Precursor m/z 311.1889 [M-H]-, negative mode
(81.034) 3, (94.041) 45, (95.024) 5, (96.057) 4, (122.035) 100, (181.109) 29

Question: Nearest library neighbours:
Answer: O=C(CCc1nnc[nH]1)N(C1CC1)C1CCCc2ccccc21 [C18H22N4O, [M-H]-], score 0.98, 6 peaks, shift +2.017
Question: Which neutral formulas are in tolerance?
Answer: C17H29ClN2O (-2.1 ppm), C18H24N4O (+3.7 ppm), C15H30F2O2S (+8.7 ppm); 18 CHNOPSFCl formulas within 10 ppm
Question: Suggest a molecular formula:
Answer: C18H24N4O
Question: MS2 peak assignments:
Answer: 181.109 C8H13N4O-, 122.035 C5H4N3O-, 94.041 C4H4N3-
Question: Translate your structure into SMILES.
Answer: CCCN(C(=O)CCc1nnc[nH]1)C1CCc2ccccc2C1
Question: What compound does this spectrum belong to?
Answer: N-propyl-N-(1,2,3,4-tetrahydronaphthalen-2-yl)-3-(4H-1,2,4-triazol-3-yl)propanamide
Question: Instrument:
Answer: Bruker timsTOF Pro 2
Question: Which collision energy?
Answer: 40 eV
Question: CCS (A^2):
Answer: 178.4
